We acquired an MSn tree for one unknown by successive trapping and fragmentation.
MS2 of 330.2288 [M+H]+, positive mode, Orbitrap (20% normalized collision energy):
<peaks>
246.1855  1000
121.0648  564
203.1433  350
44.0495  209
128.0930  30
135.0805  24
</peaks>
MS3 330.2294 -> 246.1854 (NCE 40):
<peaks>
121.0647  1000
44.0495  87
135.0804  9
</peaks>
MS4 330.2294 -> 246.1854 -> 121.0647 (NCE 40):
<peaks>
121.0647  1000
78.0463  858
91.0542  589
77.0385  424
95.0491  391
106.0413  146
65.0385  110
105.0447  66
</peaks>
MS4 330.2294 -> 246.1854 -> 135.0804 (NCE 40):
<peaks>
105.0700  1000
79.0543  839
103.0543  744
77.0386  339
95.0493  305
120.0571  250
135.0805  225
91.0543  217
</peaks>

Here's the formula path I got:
C18H28N5O+ -(C2H4N4)-> C16H24NO+ -(C8H15N)-> C8H9O+
C18H28N5O+ -(C2H4N4)-> C16H24NO+ -(C7H13N)-> C9H11O+
1. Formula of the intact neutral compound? C18H27N5O
2. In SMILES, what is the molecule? COc1ccc(C2(CNC(C)c3nnnn3C)CCCCC2)cc1
